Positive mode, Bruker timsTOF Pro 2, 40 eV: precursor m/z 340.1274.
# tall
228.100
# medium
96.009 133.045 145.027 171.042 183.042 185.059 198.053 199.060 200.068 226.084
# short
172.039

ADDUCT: [M+H]+
FRAGMENTS: 228.100 C12H13F3N+; 226.084 C12H11F3N+; 200.068 C10H9F3N+; 199.060 C10H8F3N+; 198.053 C10H7F3N+; 183.042 C10H6F3+; 171.042 C9H6F3+; 96.009 C4H2NO2+
FORMULA: C16H16F3N3O2
SMILES: CCN1CCC(NC(=O)c2ccon2)C1c1cc(F)c(F)c(F)c1
